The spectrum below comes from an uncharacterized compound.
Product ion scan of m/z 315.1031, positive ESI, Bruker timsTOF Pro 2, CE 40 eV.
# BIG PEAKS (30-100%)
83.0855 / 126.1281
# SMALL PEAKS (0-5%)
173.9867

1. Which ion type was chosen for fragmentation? [M+H]+
2. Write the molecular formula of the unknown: C15H20Cl2N2O
3. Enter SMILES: CN(CC(=O)Nc1cc(Cl)ccc1Cl)C1CCCCC1
4. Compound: 2-[cyclohexyl(methyl)amino]-N-(2,5-dichlorophenyl)acetamide
